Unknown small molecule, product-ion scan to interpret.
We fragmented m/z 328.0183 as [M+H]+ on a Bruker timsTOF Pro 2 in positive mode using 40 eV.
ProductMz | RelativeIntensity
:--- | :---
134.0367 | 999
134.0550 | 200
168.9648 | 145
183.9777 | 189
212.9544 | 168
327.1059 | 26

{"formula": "C13H14BrNO4", "smiles": "c1ccc(C(NC(=O)C2CCOC2)C(=O)O)c(Br)c1"}
